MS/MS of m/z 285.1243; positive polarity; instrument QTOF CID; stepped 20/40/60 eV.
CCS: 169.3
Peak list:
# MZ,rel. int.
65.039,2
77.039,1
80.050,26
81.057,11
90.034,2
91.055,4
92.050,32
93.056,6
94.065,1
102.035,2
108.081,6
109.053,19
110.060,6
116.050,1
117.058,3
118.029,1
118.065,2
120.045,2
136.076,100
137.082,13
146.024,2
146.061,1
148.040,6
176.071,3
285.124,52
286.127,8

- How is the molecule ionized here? [M+H]+
- Which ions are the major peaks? 148.040 C8H6NO2+, 136.076 C8H10NO+, 109.053 C6H7NO+, 108.081 C7H10N+, 92.050 C6H6N+, 91.055 C7H7+, 80.050 C5H6N+
- Peak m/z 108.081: C7H10N+
- Loss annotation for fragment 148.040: C8H11NO
- Determine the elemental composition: C16H16N2O3
- Functional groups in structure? methoxy, nitrile, benzene ring, pyridine
- Structure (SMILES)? COc1cc(C#N)ccc1OCCn1ccc(C)cc1=O
